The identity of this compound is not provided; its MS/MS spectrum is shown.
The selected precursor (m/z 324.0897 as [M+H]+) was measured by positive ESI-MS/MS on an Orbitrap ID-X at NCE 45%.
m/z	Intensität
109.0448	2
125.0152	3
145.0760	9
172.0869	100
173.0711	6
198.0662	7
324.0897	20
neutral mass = 323.0825
fragments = 198.0662 C11H8N3O+, 172.0869 C10H10N3+, 125.0152 C7H6Cl+
formula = C18H14ClN3O
groups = amide; benzene ring; pyrimidine; aryl chloride
smiles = c1ccc(-c2ncc(NC(=O)Cc3ccc(Cl)cc3)cn2)cc1
